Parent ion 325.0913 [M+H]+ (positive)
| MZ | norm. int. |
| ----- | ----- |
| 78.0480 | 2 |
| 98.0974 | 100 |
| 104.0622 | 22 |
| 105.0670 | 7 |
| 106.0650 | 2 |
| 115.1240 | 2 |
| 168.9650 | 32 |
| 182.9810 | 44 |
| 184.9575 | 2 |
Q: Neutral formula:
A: C15H21BrN2O
Q: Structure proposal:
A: CC1CC(N)CCN1C(=O)CCc1ccc(Br)cc1
Q: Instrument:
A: Bruker timsTOF Pro 2
Q: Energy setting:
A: 40 eV
Q: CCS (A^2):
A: 165.7
